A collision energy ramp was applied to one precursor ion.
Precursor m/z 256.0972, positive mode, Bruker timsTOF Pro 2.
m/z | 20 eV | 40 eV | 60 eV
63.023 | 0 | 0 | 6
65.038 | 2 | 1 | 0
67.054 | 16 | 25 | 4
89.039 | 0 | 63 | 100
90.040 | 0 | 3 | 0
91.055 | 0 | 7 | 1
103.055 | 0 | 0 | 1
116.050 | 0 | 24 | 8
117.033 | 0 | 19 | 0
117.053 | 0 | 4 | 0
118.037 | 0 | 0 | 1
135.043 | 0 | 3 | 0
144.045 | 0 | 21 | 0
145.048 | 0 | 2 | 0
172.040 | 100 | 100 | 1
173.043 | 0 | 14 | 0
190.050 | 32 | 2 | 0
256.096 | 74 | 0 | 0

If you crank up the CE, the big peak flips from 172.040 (C10H6NO2+) to 89.039 (C7H5+).
Adduct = [M+H-CH3OH]+
Fragments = 190.050 C10H8NO3+, 172.040 C10H6NO2+, 144.045 C9H6NO+, 117.033 C8H5O+, 116.050 C8H6N+, 89.039 C7H5+, 67.054 C5H7+
Formula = C16H17NO4
Name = 2-methoxycyclopentyl 4-(1,3-oxazol-5-yl)benzoate
Smiles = COC1CCCC1OC(=O)c1ccc(-c2cnco2)cc1
